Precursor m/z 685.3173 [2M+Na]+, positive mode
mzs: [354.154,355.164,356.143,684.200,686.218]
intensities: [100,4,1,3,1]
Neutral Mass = 331.1644
Formula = C16H21N5O3
Fragments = 354.154 C16H21N5NaO3+
Instrument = Bruker timsTOF Pro 2
Collision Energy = 20 eV
Ccs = 240.5
